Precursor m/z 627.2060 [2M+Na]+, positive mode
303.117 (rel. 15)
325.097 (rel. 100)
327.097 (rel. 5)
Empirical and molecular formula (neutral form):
C16H18N2O2S
Instrument:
Bruker timsTOF Pro 2
Energy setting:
40 eV
CCS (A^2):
259.0
